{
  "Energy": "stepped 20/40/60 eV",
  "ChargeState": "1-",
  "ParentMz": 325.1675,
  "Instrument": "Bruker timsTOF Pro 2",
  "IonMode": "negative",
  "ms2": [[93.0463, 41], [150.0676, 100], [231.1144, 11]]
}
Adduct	[M-H]-
Candidate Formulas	C10H24ClFN8O (+0.7 ppm), C13H25F3N4S (-1.3 ppm), C18H22N4O2 (+1.5 ppm), C16H32Cl2O2 (-9.7 ppm); 34 CHNOPSFCl formulas within 10 ppm
Formula	C18H22N4O2
Groups	amide, urea, benzene ring, pyridine
Smiles	Cc1cc(C)cc(C(C)NC(=O)NCC(=O)Nc2cccnc2)c1
